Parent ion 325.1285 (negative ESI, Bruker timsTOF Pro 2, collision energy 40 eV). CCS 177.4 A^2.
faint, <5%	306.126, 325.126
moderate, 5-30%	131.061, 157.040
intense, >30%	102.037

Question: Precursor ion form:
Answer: [M-H]-
Question: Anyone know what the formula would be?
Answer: C15H17F3N4O
Question: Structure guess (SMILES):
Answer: N#Cc1cccc(CNC(=O)NC2CCN(CC(F)(F)F)C2)c1
Question: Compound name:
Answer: 1-[(3-cyanophenyl)methyl]-3-[1-(2,2,2-trifluoroethyl)pyrrolidin-3-yl]urea
